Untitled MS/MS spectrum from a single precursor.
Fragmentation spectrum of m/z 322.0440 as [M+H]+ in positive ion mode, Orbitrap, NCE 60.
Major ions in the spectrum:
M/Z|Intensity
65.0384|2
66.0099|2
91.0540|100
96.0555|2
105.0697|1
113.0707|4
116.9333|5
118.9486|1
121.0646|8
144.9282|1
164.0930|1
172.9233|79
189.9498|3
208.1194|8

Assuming [M+H]+, subtracting the adduct gives 322.0440 - 1.0073 = 321.0367 Da for the neutral.
Elemental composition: C15H16BrNO2, +0.9 ppm, RDBE 8.
Taking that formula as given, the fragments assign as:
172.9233 C5H2BrO2+, loss of C10H15N
116.9333 C3H2Br+, loss of C12H15NO2
91.0540 C7H7+, loss of C8H10BrNO2; benzyl/tropylium
Record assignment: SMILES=O=C(NCCCCc1ccccc1)c1ccc(Br)o1; formula=C15H16BrNO2
